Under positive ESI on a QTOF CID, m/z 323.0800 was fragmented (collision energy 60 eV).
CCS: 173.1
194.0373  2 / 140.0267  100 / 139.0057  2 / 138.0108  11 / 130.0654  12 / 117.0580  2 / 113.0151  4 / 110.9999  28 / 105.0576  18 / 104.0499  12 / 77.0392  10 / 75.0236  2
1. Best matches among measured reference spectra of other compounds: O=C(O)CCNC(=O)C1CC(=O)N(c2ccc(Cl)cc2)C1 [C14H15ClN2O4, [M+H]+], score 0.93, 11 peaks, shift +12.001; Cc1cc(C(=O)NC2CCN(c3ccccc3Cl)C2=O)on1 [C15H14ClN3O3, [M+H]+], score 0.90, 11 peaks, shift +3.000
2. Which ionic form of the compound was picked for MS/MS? [M+H]+
3. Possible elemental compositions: C11H16F2N4OS2 (-2.0 ppm), C15H15ClN2O4 (+2.1 ppm), C11H8F2N8O2 (-3.4 ppm), C14H15F4O2P (-5.8 ppm), C16H16ClFN2S (+6.4 ppm); 87 CHNOPSFCl formulas within 10 ppm
4. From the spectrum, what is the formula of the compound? C15H15ClN2O4
5. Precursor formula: C15H16ClN2O4+
6. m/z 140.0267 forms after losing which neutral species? C8H9NO4
7. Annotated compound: 1-[1-(4-chlorophenyl)-5-oxopyrrolidine-3-amido]cyclopropane-1-carboxylic acid
8. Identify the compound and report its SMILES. O=C(NC1(C(=O)O)CC1)C1CC(=O)N(c2ccc(Cl)cc2)C1
